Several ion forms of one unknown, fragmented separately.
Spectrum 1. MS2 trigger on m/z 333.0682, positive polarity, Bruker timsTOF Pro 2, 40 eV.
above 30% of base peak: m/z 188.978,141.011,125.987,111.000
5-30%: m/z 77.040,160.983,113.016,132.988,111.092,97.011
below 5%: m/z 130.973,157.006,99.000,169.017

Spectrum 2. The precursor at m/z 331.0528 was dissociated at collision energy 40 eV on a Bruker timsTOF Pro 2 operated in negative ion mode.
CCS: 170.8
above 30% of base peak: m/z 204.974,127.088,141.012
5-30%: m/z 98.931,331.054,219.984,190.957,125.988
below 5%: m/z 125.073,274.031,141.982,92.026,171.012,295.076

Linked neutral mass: 332.0609 from 333.0682 as [M+H]+, 332.0601 from 331.0528 as [M-H]-
1. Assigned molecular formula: C13H17ClN2O4S
2. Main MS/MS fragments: from the [M+H]+ precursor, 188.978 C7H6ClO2S+; 160.983 C6H6ClOS+; 141.011 C7H6ClO+; 132.988 C5H6ClS+; 77.040 C6H5+
3. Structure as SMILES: COc1ccc(Cl)c(S(=O)(=O)NC2C(=O)NCC2(C)C)c1
